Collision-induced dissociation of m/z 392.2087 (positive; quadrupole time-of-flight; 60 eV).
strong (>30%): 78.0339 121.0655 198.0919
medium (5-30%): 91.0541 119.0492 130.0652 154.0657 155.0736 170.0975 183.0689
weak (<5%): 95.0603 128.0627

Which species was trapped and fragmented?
[M+H]+
Proposed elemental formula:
C22H25N5O2
Give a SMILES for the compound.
Cc1cc(CNC2CCC(=O)NC2c2cnn(C)c2)ccc1Oc1cccnc1
